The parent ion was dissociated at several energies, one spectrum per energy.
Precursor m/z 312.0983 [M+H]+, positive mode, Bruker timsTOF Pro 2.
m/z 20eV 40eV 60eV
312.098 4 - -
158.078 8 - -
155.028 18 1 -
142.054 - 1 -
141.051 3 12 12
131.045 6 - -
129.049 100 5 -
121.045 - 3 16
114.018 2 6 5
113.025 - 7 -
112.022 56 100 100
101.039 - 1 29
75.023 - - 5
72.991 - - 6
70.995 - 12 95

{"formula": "C14H15F2N3OS", "smiles": "Cc1nc(CNC(=O)NCCc2c(F)cccc2F)cs1", "name": "1-[2-(2,6-difluorophenyl)ethyl]-3-[(2-methyl-1,3-thiazol-4-yl)methyl]urea"}
